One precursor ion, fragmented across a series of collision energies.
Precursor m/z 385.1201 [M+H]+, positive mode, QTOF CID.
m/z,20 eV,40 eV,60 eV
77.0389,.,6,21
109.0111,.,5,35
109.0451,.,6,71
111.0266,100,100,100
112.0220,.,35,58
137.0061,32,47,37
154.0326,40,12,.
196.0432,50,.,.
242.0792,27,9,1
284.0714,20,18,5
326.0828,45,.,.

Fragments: 326.0828 C16H15F3NOS+; 242.0792 C12H11F3NO+; 196.0432 C9H10NO2S+; 154.0326 C7H8NOS+; 112.0220 C5H6NS+; 111.0266 C6H7S+; 109.0111 C6H5S+; 77.0389 C6H5+
Formula: C18H19F3N2O2S
Smiles: C(C)(=O)NC(CC(=O)Nc1cccc(CCC(F)(F)F)c1)c1cccs1
